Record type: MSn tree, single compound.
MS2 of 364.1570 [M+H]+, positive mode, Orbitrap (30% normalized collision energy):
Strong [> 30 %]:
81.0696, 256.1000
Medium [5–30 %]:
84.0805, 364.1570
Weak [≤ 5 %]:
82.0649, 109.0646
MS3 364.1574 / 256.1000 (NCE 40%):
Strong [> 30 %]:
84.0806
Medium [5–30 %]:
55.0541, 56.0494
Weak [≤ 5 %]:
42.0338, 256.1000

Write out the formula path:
C19H26NO4S+, minus C7H8O gives C12H18NO3S+
formula	C19H25NO4S
smiles	COc1ccc(S(=O)(=O)C2CCN(C(=O)C3CC=CCC3)CC2)cc1
